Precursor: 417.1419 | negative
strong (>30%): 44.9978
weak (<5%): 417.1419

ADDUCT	[M+HCOO]-
NEUTRAL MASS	372.1447
FORMULA	C19H16N8O
CLASS	Organoheterocyclic compounds > Quinolines and derivatives
SMILES	OCCn1cc(-c2cnc3nnn(Cc4ccc5ncccc5c4)c3n2)cn1
INSTRUMENT	Orbitrap ID-X
COLLISION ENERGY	NCE 15
